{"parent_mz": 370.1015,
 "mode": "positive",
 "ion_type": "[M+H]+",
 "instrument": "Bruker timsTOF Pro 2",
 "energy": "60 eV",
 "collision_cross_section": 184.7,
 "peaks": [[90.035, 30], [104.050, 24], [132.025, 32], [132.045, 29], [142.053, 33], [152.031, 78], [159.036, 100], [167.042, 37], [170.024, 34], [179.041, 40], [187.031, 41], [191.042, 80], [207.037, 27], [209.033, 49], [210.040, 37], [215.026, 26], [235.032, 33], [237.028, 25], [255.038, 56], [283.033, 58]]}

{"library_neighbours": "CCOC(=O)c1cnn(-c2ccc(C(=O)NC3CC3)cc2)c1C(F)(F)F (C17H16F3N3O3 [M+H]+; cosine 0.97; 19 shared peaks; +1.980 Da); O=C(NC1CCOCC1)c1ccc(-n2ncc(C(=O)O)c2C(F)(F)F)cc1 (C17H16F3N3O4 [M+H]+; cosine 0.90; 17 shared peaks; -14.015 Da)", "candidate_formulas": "C16H14F3N3O4 (+1.6 ppm), C12H23Cl2F2NO5 (+5.7 ppm), C15H16FN3O7 (-8.1 ppm); 125 CHNOPSFCl formulas within 10 ppm", "formula": "C16H14F3N3O4", "precursor_ion": "C16H15F3N3O4+", "neutral_losses": "C4H9NO (morpholine) to 283.033", "smiles": "O=C(O)c1cnn(-c2ccc(C(=O)N3CCOCC3)cc2)c1C(F)(F)F"}
